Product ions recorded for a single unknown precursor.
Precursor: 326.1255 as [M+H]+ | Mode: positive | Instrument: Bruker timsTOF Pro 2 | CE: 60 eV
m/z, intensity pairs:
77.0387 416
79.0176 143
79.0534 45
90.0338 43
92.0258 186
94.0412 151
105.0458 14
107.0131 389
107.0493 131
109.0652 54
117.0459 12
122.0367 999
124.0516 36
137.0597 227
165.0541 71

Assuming [M+H]+, what neutral mass results? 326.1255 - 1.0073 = 325.1182 Da.
Accurate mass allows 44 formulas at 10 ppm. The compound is C16H15N5O3 (+2.3 ppm, 12 rings plus double bonds).
Sub-formulas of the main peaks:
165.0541 C9H9O3+, loss of C7H7N5
137.0597 C8H9O2+, loss of C8H7N5O
109.0652 C7H9O+, loss of C9H7N5O2
107.0493 C7H7O+, loss of C9H9N5O2
90.0338 C6H4N+, loss of C10H12N4O3
79.0534 C6H7+, loss of C10H9N5O3
77.0387 C6H5+, loss of C10H11N5O3; phenyl
Confirmed: COc1cc(OC)cc(C(=O)Nc2cccc(-c3nnn[nH]3)c2)c1 (C16H15N5O3).
Other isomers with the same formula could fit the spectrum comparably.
